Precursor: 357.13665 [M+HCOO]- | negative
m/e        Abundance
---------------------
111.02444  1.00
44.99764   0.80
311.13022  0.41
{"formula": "C17H17FN4O", "precursor_ion": "C18H18FN4O3-", "fragments": "311.13022 C17H16FN4O-", "rdbe": "11", "smiles": "Fc1ccc(OCCNc2nccn3nc(C4CC4)cc23)cc1", "instrument": "Orbitrap ID-X", "collision_energy": "stepped or merged NCE 15/20/60"}
